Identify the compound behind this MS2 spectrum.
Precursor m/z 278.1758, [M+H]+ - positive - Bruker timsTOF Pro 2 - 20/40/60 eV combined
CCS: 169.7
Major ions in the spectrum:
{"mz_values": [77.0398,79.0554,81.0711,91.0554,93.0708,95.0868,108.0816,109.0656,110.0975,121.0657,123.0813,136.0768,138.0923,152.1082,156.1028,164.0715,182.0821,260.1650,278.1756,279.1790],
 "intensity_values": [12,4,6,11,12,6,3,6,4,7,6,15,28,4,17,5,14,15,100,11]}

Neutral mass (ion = [M+H]+): 278.1758 - 1.0073 = 277.1685 Da.
We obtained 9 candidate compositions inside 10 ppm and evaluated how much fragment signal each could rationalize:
C9H23N7OS +0.2 ppm, 42%
C13H24FNO4 -1.5 ppm, 32%
C16H23NO3 +2.6 ppm, 87%
C10H24N5O2P +6.4 ppm, 73%
C9H20FN7O2 +8.2 ppm, 71%
With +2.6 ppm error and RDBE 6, C16H23NO3 fits the fragments better than the alternatives.
Fragment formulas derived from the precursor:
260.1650 C16H22NO2+, loss of water (H2O)
182.0821 C9H12NO3+, loss of C7H12
156.1028 C8H14NO2+, loss of C8H10O
138.0923 C8H12NO+, loss of C8H12O2
136.0768 C8H10NO+, loss of C8H14O2
Assigned: 6-[2-(cyclohex-1-en-1-yl)acetyl]-6-azaspiro[2.5]octane-1-carboxylic acid / C16H23NO3 / C1C=C(CC(=O)N2CCC3(CC2)CC3C(=O)O)CCC1
